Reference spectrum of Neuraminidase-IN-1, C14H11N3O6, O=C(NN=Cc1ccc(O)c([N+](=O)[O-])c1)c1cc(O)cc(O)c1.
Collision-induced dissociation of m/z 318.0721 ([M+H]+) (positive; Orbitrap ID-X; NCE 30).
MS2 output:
111.044 3 C6H7O2+
119.037 5 C7H5NO+
136.039 28 C7H6NO2+
137.023 35 C7H5O3+
165.030 100 C7H5N2O3+
208.036 3 C8H6N3O4+
